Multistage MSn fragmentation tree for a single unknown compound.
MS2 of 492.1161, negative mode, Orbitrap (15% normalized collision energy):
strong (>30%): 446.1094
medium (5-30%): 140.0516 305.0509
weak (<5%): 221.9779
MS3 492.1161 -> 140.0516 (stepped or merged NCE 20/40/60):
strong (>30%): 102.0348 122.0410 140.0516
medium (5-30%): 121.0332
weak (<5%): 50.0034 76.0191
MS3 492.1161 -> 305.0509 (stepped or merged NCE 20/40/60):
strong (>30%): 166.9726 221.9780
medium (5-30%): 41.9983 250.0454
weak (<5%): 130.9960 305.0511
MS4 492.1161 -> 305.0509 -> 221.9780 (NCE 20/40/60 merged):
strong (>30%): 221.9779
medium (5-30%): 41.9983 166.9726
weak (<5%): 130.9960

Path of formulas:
C23H24ClFN3O4S- -(C16H17ClN2O3S)-> C7H7FNO-
adduct: [M+HCOO]-
formula: C22H23ClFN3O2S
smiles: CC(C)(C)c1nc(-c2cccc(Cl)c2)c(CNC(=O)Nc2ccc(CO)c(F)c2)s1
